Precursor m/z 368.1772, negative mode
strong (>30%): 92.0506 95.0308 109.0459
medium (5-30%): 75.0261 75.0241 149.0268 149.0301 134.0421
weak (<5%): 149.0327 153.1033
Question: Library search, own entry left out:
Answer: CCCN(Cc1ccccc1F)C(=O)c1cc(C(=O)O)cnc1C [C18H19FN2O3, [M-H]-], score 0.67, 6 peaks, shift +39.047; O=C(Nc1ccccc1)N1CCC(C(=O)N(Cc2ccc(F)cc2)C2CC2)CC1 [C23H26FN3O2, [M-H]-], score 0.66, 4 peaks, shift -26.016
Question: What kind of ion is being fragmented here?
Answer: [M-H]-
Question: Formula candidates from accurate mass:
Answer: C16H25ClFN7 (+0.2 ppm), C21H24FN3O2 (-2.1 ppm), C19H23F4N3 (+4.5 ppm), C13H29ClFN7S (-8.9 ppm); 49 CHNOPSFCl formulas within 10 ppm
Question: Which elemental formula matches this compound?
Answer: C21H24FN3O2
Question: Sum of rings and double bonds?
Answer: 11
Question: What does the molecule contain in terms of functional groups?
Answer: amide; urea; benzene ring; piperidine; aryl fluoride
Question: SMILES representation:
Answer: CN(Cc1cccc(F)c1)C(=O)C1CCN(C(=O)Nc2ccccc2)CC1
Question: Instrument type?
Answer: Bruker timsTOF Pro 2
Question: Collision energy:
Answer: 60 eV
Question: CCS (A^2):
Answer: 189.4
